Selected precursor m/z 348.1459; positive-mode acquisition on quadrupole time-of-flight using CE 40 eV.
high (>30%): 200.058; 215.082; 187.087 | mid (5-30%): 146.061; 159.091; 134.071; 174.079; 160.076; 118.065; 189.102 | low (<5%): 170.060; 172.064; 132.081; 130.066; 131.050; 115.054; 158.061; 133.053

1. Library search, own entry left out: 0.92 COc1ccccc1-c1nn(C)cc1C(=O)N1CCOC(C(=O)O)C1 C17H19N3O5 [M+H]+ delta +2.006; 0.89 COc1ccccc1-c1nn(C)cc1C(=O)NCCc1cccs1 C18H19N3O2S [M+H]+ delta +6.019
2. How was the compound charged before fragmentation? [M+H]+
3. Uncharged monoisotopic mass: 347.1382
4. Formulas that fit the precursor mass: C19H17N5O2 (+1.1 ppm), C15H26Cl2F3N (-2.4 ppm), C13H19F2N5O4 (-5.4 ppm), C10H25N3O8S (+6.9 ppm), C15H23ClFN3O3 (-7.4 ppm); 63 CHNOPSFCl formulas within 10 ppm
5. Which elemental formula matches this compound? C19H17N5O2
6. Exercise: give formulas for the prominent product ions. 215.082 C12H11N2O2+, 187.087 C11H11N2O+, 159.091 C10H11N2+
7. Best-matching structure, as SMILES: COc1ccccc1-c1nn(C)cc1C(=O)Nc1cccc2cn[nH]c12
